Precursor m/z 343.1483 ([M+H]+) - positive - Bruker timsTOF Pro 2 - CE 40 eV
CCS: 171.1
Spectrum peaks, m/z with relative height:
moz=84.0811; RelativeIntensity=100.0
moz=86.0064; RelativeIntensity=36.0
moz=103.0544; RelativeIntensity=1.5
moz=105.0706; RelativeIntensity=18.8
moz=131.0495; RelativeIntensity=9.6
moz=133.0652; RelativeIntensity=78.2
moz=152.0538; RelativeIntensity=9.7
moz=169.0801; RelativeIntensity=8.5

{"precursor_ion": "C19H23N2O2S+", "formula": "C19H22N2O2S", "smiles": "O=C(CC1CCOc2ccccc21)N1CCCCC1c1nccs1"}
